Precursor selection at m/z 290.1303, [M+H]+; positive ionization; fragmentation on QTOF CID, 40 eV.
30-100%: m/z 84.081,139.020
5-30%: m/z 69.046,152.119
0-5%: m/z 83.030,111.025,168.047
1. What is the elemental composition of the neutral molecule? C15H16FN3O2
2. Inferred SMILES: O=C(c1ccc(F)cc1O)N1CCC(n2ccnc2)CC1
3. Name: 5-fluoro-2-[4-(1H-imidazol-1-yl)piperidine-1-carbonyl]phenol
